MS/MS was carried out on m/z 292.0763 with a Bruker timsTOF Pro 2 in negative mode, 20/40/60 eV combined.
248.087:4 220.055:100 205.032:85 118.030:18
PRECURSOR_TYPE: [M-H]-
Which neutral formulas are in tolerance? C13H15N3O3S (+0.6 ppm), C13H13ClFN5 (-2.6 ppm), C13H15F4NS (-8.7 ppm); 44 CHNOPSFCl formulas within 10 ppm
Determine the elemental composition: C13H15N3O3S
Which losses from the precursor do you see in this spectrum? CO2 (carbon dioxide) to 248.087
Functional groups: carboxylic acid, methoxy, thioether, benzene ring
Canonical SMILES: COc1ccc(-c2nnc(SC(C)C(=O)O)n2C)cc1
